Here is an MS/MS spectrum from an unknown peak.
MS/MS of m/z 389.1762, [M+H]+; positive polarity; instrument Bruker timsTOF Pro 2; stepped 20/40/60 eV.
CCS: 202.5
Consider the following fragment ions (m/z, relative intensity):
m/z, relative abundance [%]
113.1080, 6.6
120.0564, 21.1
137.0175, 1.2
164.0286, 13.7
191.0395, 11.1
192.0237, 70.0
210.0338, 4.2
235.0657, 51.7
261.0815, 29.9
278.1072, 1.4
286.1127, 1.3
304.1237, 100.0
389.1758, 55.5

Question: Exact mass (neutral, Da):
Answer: 388.1681
Question: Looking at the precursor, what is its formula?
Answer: C18H25N6O2S+
Question: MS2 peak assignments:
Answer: 304.1237 C14H18N5OS+, 235.0657 C10H11N4OS+, 192.0237 C8H6N3OS+
Question: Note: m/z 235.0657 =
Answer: C10H11N4OS+
Question: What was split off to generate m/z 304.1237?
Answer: C4H7NO
Question: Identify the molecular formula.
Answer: C18H24N6O2S
Question: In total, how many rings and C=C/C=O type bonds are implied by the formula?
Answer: 10
Question: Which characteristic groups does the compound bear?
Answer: amide, tertiary amine, piperazine, pyrazole, thiazole
Question: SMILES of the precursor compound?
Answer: CC(C(=O)NC1CC1)N1CCN(C(=O)c2csc(-c3cnn(C)c3)n2)CC1
